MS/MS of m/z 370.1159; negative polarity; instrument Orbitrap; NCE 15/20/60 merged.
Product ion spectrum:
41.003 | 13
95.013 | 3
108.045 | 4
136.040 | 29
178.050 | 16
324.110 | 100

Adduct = [M+HCOO]-
Formula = C16H15N5O3
Smiles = O=C(CCNc1cnc2cnccn12)Nc1ccc2c(c1)OCO2
Name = N-(2H-1,3-BENZODIOXOL-5-YL)-3-({IMIDAZO[1,2-A]PYRAZIN-3-YL}AMINO)PROPANAMIDE
